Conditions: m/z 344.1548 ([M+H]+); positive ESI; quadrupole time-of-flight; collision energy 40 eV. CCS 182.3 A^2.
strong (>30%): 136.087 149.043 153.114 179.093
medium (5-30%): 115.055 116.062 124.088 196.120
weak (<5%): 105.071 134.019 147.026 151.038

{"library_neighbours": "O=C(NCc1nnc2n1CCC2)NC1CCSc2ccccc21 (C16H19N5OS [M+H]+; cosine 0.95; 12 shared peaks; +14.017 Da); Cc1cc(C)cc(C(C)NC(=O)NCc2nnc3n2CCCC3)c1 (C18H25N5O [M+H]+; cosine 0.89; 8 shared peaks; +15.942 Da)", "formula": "C17H21N5OS", "fragments": "196.120 C8H14N5O+, 179.093 C8H11N4O+, 153.114 C7H13N4+, 149.043 C9H9S+, 136.087 C7H10N3+, 124.088 C6H10N3+, 116.062 C9H8+, 115.055 C9H7+", "groups": "urea; thioether; benzene ring", "name": "1-(3,4-dihydro-2H-1-benzothiopyran-4-yl)-3-({5H,6H,7H,8H-[1,2,4]triazolo[4,3-a]pyridin-3-yl}methyl)urea", "smiles": "n1nc(CNC(=O)NC2CCSc3ccccc32)n2c1CCCC2"}
